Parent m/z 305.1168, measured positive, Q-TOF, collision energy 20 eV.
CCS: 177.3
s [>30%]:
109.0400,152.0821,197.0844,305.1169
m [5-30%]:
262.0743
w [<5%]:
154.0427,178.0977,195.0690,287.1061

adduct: [M+H]+
neutral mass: 304.1091
precursor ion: C15H18ClN4O+
fragments: 262.0743 C13H13ClN3O+, 197.0844 C10H14ClN2+, 178.0977 C9H12N3O+, 152.0821 C7H10N3O+, 109.0400 C5H5N2O+
formula: C15H17ClN4O
rdbe: 9
groups: amide, aniline nitrogen, benzene ring, piperazine, imidazole, aryl chloride
smiles: Cc1nc(C(=O)N2CCN(c3ccc(Cl)cc3)CC2)c[nH]1
